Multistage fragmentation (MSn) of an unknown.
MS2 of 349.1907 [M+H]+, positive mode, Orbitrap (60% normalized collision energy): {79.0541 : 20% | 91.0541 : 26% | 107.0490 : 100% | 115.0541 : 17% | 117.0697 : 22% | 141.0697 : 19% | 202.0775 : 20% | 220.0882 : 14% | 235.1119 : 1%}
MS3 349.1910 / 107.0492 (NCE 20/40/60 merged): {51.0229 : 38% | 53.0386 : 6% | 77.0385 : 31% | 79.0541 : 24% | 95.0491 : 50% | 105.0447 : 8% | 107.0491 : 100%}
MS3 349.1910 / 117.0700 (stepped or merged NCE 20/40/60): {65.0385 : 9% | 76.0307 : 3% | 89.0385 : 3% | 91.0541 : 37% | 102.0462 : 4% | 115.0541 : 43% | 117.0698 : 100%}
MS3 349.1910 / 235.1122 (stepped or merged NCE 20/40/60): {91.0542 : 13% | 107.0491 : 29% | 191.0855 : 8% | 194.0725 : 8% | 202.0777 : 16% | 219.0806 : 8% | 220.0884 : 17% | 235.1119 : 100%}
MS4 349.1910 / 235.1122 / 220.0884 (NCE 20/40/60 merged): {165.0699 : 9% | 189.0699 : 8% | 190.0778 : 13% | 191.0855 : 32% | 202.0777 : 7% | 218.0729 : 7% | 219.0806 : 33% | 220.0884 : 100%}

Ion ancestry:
C22H25N2O2+, minus C15H18N2O gives C7H7O+
C22H25N2O2+, minus C13H16N2O2 gives C9H9+
C22H25N2O2+, minus C5H10N2O gives C17H15O+, minus CH3 gives C16H12O+
Formula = C22H24N2O2
Smiles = c1ccc2c(c1)C(=CCCN(C)C1CCNC1=O)c1ccccc1OC2
